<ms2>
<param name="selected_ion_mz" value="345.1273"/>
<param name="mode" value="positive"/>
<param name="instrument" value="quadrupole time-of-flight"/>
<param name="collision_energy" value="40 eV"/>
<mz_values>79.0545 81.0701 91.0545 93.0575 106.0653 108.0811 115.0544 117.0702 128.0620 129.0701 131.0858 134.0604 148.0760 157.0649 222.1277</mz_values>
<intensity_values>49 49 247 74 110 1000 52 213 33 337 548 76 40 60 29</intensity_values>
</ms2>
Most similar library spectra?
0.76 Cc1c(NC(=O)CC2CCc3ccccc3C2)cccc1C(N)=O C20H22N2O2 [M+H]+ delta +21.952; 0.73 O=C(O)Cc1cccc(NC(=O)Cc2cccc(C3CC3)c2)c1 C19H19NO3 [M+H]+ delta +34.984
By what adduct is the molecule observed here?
[M+H]+
Formula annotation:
C18H20N2O3S
Looking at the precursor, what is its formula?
C18H21N2O3S+
What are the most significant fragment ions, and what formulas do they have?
131.0858 C10H11+; 129.0701 C10H9+; 117.0702 C9H9+; 108.0811 C7H10N+; 91.0545 C7H7+
Signature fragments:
91.0545 = benzyl/tropylium
2D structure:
NS(=O)(=O)Cc1cccc(NC(=O)CC2CCc3ccccc32)c1
